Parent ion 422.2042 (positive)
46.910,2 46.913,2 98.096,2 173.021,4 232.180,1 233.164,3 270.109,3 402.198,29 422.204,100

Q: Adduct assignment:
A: [M+H]+
Q: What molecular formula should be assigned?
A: C22H26F3N3O2
Q: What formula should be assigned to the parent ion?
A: C22H27F3N3O2+
Q: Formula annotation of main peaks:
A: 402.198 C22H26F2N3O2+, 270.109 C14H15F3NO+, 173.021 C8H4F3O+
Q: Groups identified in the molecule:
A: amide; benzene ring; piperidine; trifluoromethyl
Q: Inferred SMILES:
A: C1CC(Cn2nc(C(C)(C)C)ccc2=O)CCN1C(=O)c1ccccc1C(F)(F)F
Q: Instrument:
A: Orbitrap ID-X
Q: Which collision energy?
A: NCE 20%
